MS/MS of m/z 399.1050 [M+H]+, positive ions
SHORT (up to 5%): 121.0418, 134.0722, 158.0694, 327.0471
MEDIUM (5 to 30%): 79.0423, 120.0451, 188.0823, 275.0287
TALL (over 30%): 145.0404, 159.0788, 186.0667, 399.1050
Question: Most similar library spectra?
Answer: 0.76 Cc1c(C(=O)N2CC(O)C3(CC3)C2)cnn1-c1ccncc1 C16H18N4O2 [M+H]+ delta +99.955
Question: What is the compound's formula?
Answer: C20H19ClN4OS
Question: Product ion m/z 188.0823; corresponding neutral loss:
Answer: C10H10ClNS
Question: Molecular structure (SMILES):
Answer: Cc1c(C(=O)N2CCC(C)Sc3ccc(Cl)cc32)cnn1-c1ccncc1
Question: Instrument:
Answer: Bruker timsTOF Pro 2
Question: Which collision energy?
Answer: 40 eV
Question: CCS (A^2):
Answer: 199.0
